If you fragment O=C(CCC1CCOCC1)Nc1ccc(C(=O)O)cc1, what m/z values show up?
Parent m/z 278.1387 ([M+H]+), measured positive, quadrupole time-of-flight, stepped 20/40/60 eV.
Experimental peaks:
65.039 | 7;
67.052 | 11;
77.039 | 8;
95.086 | 30;
108.046 | 7;
120.044 | 100;
121.028 | 15;
164.033 | 9;
260.130 | 12;
278.142 | 7
CCS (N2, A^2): 168.2
